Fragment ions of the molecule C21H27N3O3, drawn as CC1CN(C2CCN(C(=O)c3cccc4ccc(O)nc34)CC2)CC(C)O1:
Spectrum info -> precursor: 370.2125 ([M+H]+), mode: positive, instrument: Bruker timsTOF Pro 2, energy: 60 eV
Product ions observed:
(89.039 : 15); (116.050 : 78) C8H6N+; (144.045 : 22) C9H6NO+; (172.040 : 100) C10H6NO2+
CCS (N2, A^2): 182.5
